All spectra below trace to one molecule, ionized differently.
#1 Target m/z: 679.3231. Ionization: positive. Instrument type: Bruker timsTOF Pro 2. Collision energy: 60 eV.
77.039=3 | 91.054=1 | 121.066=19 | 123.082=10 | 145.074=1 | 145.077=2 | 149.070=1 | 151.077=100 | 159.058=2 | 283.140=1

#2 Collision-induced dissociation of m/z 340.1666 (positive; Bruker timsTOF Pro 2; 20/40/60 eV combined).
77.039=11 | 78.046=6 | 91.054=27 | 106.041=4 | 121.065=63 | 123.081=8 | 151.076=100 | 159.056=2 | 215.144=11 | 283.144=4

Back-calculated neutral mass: 339.1579 from 679.3231 as [2M+H]+; 339.1593 from 340.1666 as [M+H]+.
Q: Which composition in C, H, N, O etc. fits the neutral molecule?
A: C19H21N3O3
Q: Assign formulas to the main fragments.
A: from the [2M+H]+ precursor, 151.077 C9H11O2+; 123.082 C8H11O+; 121.066 C8H9O+
Q: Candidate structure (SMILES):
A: COc1ccc(OC)c(CN(C)C(=O)c2nc(C)n3ccccc23)c1
